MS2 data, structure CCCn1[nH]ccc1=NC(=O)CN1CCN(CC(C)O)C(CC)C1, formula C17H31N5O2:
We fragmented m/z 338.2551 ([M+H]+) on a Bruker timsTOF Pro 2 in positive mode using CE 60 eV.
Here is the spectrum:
111.0919 999 C6H11N2+
156.1257 184
82.0649 181 C5H8N+
100.0757 138 C5H10NO+
84.0806 125 C5H10N+
86.0963 105 C5H12N+
98.0966 93 C6H12N+
70.0654 86 C4H8N+
125.1075 86 C7H13N2+
126.1152 85 C7H14N2+
112.1118 56 C7H14N+
84.0558 56 C3H6N3+
83.0610 51
98.0841 50 C5H10N2+
96.0562 49 C4H6N3+
97.0761 49 C5H9N2+
184.0995 48
72.0810 43 C4H10N+
102.0914 39 C5H12NO+
110.0960 37 C7H12N+
Ion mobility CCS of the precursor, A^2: 187.9
